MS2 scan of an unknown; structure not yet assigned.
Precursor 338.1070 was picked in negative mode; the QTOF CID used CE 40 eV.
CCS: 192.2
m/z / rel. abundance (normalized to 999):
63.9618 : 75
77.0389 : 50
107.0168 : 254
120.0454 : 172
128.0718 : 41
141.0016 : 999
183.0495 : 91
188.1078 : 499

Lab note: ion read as [M-H]-, so M = 338.1070 + 1.0073 = 339.1143 Da.
Within 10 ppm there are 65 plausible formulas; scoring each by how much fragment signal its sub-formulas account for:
C16H21NO5S +0.7 ppm, 100%
C11H22ClN5O3S +3.2 ppm, 100%
C10H22N5O4PS +3.7 ppm, 100%
Tie-break: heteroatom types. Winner C16H21NO5S (+0.7 ppm, RDBE 7); runner-up C11H22ClN5O3S needs more element kinds.
With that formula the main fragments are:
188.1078 C12H14NO-, loss of C4H6O4S
183.0495 C9H11O2S-, loss of C7H9NO3
141.0016 C6H5O2S-, loss of C10H15NO3
120.0454 C7H6NO-, loss of C9H14O4S
107.0168 C3H7O2S-, loss of C13H13NO3
Which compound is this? 3-methyl-1-[2-(propane-2-sulfonyl)benzoyl]pyrrolidine-3-carboxylic acid, C16H21NO5S, SMILES CC(C)S(=O)(=O)c1ccccc1C(=O)N1CCC(C)(C(=O)O)C1.
